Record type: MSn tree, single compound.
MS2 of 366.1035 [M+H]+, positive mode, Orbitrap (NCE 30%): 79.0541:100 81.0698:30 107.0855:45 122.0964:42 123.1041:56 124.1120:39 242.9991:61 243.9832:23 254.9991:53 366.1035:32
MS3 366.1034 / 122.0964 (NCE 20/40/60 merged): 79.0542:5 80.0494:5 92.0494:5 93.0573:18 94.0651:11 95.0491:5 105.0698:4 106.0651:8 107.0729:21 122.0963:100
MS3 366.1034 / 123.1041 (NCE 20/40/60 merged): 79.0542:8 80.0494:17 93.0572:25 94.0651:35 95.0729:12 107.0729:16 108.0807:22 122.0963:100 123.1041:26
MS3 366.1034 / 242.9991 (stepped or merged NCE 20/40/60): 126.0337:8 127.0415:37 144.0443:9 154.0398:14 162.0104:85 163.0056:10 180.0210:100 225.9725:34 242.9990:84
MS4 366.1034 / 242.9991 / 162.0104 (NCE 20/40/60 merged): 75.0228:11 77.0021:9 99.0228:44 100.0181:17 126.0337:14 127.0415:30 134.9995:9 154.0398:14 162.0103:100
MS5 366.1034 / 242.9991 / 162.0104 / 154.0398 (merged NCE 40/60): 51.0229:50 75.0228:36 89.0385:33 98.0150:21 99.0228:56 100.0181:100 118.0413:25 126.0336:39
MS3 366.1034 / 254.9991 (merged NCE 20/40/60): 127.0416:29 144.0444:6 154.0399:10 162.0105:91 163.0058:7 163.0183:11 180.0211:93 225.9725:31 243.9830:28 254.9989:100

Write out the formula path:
C17H21ClN3O2S+, minus C9H9ClN2O2S gives C8H12N+
C17H21ClN3O2S+, minus C9H8ClN2O2S gives C8H13N+
C17H21ClN3O2S+, minus C8H13N gives C9H8ClN2O2S+, minus H3NO2S gives C9H5ClN+
C17H21ClN3O2S+, minus C7H13N gives C10H8ClN2O2S+
{"formula": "C17H20ClN3O2S", "smiles": "NCC1CN(S(=O)(=O)c2cccc3c(Cl)ccnc23)C2(CCC2)C1"}
